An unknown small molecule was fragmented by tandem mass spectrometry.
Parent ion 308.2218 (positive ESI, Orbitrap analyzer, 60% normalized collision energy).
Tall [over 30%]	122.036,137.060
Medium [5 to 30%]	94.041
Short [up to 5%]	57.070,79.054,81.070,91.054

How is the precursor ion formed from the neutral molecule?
[M+H]+
Formula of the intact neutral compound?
C18H29NO3
Please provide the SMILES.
COc1cc(CNC(=O)CCCCCCC(C)C)ccc1O
Exam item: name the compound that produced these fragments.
Dihydrocapsaicin
